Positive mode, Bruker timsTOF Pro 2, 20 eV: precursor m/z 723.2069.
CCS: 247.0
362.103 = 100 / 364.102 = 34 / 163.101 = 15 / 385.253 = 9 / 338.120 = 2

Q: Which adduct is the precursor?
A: [2M+H]+
Q: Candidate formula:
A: C18H19NO5S
Q: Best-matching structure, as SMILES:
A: c1cc(S(=O)(=O)N2CCOC(c3ccccc3)C2)cc2c1OCCO2
